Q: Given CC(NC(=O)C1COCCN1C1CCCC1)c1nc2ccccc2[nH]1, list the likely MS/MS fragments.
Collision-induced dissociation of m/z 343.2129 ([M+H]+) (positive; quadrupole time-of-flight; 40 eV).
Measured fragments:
86.0604 (46, C4H8NO+), 145.0763 (21, C9H9N2+), 154.1230 (100, C9H16NO+)
Collision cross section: 184.5
